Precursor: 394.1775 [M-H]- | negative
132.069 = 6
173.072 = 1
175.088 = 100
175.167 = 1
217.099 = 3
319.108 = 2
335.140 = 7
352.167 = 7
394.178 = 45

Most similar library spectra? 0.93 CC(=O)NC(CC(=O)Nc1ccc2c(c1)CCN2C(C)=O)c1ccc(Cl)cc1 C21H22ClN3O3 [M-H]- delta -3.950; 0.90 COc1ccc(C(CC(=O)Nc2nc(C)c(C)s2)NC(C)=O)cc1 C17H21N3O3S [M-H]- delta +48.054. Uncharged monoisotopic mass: 395.1845. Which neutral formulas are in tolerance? C22H25N3O4 (+0.7 ppm), C14H29N5O6S (+2.3 ppm), C20H24F3N3O2 (+6.9 ppm), C25H27ClFN (+8.0 ppm), C18H29N5OS2 (+8.7 ppm); 82 CHNOPSFCl formulas within 10 ppm. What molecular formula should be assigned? C22H25N3O4. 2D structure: c12ccc(NC(=O)CC(NC(C)=O)c3ccc(OC)cc3)cc1CCN2C(C)=O. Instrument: Bruker timsTOF Pro 2. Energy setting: stepped 20/40/60 eV. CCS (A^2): 208.4.
